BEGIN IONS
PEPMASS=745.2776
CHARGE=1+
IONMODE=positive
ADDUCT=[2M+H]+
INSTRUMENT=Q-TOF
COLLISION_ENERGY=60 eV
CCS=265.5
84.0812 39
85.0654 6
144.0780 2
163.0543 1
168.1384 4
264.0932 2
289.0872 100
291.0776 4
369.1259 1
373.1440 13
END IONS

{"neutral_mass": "372.1355", "fragments": "168.1384 C10H18NO+, 85.0654 C5H9O+, 84.0812 C5H10N+", "diagnostic_ions": "84.0812 = tetrahydropyridinium (piperidine type)", "formula": "C16H24N2O6S", "rdbe": "6", "groups": "ester, amide, methoxy, sulfonamide, piperidine, furan", "name": "methyl 5-{[1-(3-methylbutanoyl)piperidin-4-yl]sulfamoyl}furan-3-carboxylate", "smiles": "COC(=O)c1coc(S(=O)(=O)NC2CCN(C(=O)CC(C)C)CC2)c1"}
